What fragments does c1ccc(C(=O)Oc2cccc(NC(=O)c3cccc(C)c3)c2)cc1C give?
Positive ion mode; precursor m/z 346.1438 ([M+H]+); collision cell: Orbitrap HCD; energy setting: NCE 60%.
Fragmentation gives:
65.0386 3 C5H5+
91.0544 34 C7H7+
109.0651 26 C7H9O+
119.0495 100 C8H7O+
